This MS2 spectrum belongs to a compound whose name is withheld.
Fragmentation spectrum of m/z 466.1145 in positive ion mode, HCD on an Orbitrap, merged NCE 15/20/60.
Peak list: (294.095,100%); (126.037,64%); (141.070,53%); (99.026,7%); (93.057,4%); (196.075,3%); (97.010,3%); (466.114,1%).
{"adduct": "[M+H]+", "precursor_ion": "C25H24NO4S2+", "formula": "C25H23NO4S2", "groups": "amide, sulfone, methoxy, benzene ring, thiophene", "smiles": "COc1ccc(S(=O)(=O)C(CNC(=O)Cc2cccc3ccccc23)c2cccs2)cc1"}
